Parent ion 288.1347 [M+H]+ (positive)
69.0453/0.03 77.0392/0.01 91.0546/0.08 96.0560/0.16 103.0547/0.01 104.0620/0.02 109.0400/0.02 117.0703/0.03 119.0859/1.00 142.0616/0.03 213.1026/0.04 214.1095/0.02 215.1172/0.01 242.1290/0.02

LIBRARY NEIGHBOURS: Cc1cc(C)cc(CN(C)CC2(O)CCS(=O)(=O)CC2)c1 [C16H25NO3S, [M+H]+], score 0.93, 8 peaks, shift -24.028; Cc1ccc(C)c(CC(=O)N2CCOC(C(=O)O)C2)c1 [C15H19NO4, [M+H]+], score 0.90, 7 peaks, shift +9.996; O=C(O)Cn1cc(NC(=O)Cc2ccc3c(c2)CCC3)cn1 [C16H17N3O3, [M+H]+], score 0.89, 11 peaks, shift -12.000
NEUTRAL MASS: 287.1270
CANDIDATE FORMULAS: C15H17N3O3 (+1.5 ppm), C12H18FN3O4 (-2.5 ppm), C13H22NO4P (-4.3 ppm), C13H14FN7 (-7.1 ppm), C11H23ClFNO4 (-8.8 ppm); 28 CHNOPSFCl formulas within 10 ppm
FORMULA: C15H17N3O3
PRECURSOR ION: C15H18N3O3+
GROUPS: carboxylic acid; amide; benzene ring; pyrazole
SMILES: Cc1cc(C)cc(CC(=O)Nc2cnn(CC(=O)O)c2)c1
INSTRUMENT: Bruker timsTOF Pro 2
COLLISION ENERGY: 40 eV
CCS: 177.8
